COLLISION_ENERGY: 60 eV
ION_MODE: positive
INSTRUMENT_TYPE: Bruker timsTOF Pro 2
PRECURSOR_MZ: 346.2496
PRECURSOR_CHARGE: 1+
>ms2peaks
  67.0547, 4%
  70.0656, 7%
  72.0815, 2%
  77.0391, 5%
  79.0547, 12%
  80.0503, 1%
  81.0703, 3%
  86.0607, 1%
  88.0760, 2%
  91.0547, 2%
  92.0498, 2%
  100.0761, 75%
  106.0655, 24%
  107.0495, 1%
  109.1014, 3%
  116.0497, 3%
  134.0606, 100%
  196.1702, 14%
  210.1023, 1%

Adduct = [M+H]+
Precursor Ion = C20H32N3O2+
Fragments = 134.0606 C8H8NO+, 106.0655 C7H8N+, 100.0761 C5H10NO+
Formula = C20H31N3O2
Rdbe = 7
Smiles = NC(=O)c1cccc(CNCC2(CN3CCOCC3)CCCCC2)c1
